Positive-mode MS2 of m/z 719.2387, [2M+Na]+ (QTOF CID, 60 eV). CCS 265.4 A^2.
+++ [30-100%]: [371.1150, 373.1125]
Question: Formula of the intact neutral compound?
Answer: C18H21ClN2O3
